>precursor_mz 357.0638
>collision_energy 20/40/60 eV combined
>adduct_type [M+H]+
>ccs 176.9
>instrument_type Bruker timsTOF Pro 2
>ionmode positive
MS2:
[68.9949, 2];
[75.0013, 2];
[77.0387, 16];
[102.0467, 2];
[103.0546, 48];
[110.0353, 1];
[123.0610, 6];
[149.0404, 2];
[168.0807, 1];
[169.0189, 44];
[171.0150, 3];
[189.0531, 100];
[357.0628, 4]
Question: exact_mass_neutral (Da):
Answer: 356.0555
Question: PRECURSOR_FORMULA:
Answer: C14H12F3N4O2S+
Question: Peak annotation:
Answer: 189.0531 C9H8F3O+; 103.0546 C8H7+; 77.0387 C6H5+
Question: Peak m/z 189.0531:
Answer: C9H8F3O+
Question: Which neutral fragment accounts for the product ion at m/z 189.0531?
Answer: C5H4N4OS
Question: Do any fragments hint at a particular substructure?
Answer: 77.0387 = phenyl
Question: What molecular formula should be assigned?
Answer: C14H11F3N4O2S
Question: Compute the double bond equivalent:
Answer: 10
Question: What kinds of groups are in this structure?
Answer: benzene ring; trifluoromethyl
Question: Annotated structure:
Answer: CC(Nc1nnc(-c2ccon2)s1)c1ccc(OC(F)(F)F)cc1
